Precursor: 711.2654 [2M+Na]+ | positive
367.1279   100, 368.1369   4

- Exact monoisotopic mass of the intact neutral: 344.1386
- Formula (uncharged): C19H16N6O
- Which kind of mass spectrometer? Bruker timsTOF Pro 2
- CE: 20 eV
- CCS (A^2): 248.8
